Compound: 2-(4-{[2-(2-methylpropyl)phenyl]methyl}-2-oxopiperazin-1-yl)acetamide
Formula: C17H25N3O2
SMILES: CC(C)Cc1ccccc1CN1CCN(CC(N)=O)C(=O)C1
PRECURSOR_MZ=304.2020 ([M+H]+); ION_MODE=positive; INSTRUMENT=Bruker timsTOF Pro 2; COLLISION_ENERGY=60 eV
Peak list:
STRONG, over 30%: 105.0704 [C8H9+] | MEDIUM, 5 to 30%: 77.0395 [C6H5+]; 79.0552 [C6H7+]; 103.0547 [C8H7+]; 91.0547 [C7H7+] | WEAK, up to 5%: 119.0865 [C9H11+]; 117.0706 [C9H9+]
CCS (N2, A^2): 173.4
